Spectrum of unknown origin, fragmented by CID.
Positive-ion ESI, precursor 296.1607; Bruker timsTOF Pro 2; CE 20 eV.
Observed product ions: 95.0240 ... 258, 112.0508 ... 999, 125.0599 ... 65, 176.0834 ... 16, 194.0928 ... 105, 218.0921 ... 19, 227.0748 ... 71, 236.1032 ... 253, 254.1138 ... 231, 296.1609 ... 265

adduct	[M+H]+
formula	C14H21N3O4
smiles	CC(C)n1nccc1C(=O)NC1(CC(=O)O)CCOCC1
